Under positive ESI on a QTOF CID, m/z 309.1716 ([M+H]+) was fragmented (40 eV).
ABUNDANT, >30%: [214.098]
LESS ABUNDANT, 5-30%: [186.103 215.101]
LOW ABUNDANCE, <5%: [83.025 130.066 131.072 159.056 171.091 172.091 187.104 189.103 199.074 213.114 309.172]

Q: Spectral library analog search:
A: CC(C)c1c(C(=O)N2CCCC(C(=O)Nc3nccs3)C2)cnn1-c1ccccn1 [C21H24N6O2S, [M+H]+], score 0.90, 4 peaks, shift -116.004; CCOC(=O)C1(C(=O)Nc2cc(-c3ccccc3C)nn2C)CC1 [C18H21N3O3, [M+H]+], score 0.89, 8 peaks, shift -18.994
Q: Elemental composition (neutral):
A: C18H20N4O
Q: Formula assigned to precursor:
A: C18H21N4O+
Q: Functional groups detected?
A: amide; nitrile; benzene ring; pyrazole
Q: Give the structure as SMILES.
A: Cc1ccccc1-c1cc(NC(=O)C2(C#N)CCCC2)n(C)n1
